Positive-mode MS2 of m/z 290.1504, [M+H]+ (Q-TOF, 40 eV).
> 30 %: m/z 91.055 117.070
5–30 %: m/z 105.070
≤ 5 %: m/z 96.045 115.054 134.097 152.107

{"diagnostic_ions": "91.055 = benzyl/tropylium", "formula": "C15H19N3O3", "smiles": "Cc1cc(CNC(=O)NC(CO)Cc2ccccc2)on1", "name": "1-[(2S)-1-hydroxy-3-phenylpropan-2-yl]-3-[(3-methyl-1,2-oxazol-5-yl)methyl]urea"}
